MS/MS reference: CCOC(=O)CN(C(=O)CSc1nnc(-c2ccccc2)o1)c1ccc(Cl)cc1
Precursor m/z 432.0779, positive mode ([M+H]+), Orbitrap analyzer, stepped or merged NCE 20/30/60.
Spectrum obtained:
95.0488 10
103.0540 37
105.0332 93
140.0260 17
159.0551 100
208.0160 10
219.0223 52
432.0774 9
